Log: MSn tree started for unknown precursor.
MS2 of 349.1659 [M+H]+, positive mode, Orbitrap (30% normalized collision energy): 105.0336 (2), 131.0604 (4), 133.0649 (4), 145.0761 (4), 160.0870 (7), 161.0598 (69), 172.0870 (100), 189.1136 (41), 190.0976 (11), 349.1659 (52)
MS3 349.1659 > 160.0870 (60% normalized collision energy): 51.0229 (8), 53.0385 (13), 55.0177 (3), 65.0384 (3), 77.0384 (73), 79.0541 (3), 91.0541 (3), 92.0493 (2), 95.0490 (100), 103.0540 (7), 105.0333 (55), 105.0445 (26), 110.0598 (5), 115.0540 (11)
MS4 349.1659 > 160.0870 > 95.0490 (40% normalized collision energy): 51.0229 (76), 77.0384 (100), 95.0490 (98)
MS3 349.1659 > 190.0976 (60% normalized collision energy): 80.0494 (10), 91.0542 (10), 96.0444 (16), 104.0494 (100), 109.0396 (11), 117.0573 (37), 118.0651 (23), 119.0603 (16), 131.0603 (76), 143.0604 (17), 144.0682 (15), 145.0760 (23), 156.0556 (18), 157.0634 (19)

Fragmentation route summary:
C20H21N4O2+ -(C11H11NO2)-> C9H10N3+
Give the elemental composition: C20H20N4O2. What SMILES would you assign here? Cn1cc(-c2ncccc2CNC(=O)CCC(=O)c2ccccc2)cn1.
